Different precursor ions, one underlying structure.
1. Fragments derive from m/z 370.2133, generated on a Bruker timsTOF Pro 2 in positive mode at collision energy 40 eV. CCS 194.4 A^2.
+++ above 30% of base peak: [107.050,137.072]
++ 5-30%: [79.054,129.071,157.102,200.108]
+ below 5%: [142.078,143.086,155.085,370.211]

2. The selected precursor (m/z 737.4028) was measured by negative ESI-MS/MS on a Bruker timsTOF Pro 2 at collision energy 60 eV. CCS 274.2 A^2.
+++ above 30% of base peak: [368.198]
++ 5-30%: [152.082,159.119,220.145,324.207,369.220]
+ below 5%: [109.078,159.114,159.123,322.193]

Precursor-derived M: 369.2060 from 370.2133 as [M+H]+; 369.2050 from 737.4028 as [2M-H]-.
Q: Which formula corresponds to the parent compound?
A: C21H27N3O3
Q: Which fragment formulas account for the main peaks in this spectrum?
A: from the [2M-H]- precursor, 368.198 C21H26N3O3-, 324.207 C20H26N3O-, 220.145 C12H18N3O-, 159.119 C12H15-, 152.082 C7H10N3O-
Q: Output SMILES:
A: Cc1nn(C)c(C)c1C(=O)N1CCC(C(CC(=O)O)c2ccccc2)CC1
